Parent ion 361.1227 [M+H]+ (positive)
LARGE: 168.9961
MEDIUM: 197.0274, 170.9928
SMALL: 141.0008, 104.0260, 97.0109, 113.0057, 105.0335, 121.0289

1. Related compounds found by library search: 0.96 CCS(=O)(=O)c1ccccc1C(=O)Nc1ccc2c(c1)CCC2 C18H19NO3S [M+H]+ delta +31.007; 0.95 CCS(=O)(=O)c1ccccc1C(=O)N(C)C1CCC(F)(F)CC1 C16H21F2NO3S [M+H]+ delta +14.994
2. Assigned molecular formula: C18H20N2O4S
3. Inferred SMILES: C(=O)(Nc1cccc(C(=O)NCC)c1)c1ccccc1S(=O)(=O)CC
4. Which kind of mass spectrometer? Bruker timsTOF Pro 2
5. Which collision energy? 40 eV
6. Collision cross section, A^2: 178.4
